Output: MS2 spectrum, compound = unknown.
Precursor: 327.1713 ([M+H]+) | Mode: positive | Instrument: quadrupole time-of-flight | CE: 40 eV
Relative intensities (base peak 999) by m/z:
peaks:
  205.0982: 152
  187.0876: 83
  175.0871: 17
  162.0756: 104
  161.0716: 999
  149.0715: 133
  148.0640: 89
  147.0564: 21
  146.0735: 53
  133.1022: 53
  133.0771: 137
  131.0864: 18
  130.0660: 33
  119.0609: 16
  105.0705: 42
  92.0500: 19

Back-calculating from [M+H]+, 327.1713 - 1.0073 yields a neutral mass of 326.1640 Da.
Candidates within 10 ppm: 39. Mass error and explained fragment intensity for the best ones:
C19H22N2O3 +3.0 ppm, 95%
C13H23N6O2P +6.2 ppm, 95%
C12H19FN8O2 +7.7 ppm, 95%
Tied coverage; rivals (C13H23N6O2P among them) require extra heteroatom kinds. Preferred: C19H22N2O3, +3.0 ppm, RDBE 10.
Identify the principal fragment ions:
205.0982 C11H13N2O2+, loss of C8H10O
161.0716 C9H9N2O+, loss of C10H14O2
149.0715 C8H9N2O+, loss of C11H14O2
148.0640 C8H8N2O+, loss of C11H15O2
133.0771 C8H9N2+, loss of C11H14O3
Likely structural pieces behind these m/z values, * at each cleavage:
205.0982 *CC(O)Cn1c(=O)n(C)c2ccccc21
161.0716 *Cn1c(=O)n(C)c2ccccc21
149.0715 *n1c(=O)n(C)c2ccccc21
148.0640 *n1c(=O)n(C)c2ccccc21
Taken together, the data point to Cc1ccc(OCC(O)Cn2c(=O)n(C)c3ccccc32)c(C)c1 (C19H22N2O3).
